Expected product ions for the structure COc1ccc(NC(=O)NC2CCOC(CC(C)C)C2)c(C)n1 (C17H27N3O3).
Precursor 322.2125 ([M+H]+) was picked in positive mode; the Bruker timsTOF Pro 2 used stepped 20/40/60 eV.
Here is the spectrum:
mz	Relative
165.0669	100
322.2133	57
150.0432	26
122.0482	8
124.0639	8
133.0404	7
105.0452	5
121.0402	4
139.0872	3
